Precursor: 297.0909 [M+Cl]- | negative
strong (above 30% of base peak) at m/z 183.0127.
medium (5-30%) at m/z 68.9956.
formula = C16H14N4
instrument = Orbitrap ID-X
collision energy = 60% (normalized)
